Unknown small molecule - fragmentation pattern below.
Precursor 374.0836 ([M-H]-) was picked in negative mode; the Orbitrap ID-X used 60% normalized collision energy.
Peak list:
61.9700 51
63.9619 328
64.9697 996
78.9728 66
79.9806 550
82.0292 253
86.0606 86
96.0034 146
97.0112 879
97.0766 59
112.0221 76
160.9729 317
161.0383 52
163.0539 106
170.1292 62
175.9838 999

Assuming [M-H]-, subtracting the adduct gives 374.0836 + 1.0073 = 375.0909 Da for the neutral.
With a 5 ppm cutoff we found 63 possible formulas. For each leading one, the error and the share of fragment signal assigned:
C9H22ClN7O3S2 -1.4 ppm, 100%
C12H20F3N3O3S2 +2.8 ppm, 100%
C14H21N3O5S2 -3.7 ppm, 100%
Result: C14H21N3O5S2 (-3.7 ppm, RDBE 6). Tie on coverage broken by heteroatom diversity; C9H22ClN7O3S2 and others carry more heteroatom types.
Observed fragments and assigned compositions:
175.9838 C5H6NO2S2-, loss of C9H14N2O3
97.0112 C5H5S-, loss of C9H15N3O5S
79.9806 H2NO2S-, loss of C14H18N2O3S
64.9697 HO2S-, loss of C14H19N3O3S
63.9619 O2S-, loss of C14H20N3O3S
Matched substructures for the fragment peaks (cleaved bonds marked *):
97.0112 *c1cc(*)c(C)s1
Everything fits CCNC(=O)CN1CCN(S(=O)(=O)c2cc(C(=O)O)sc2C)CC1, a C14H21N3O5S2 molecule.
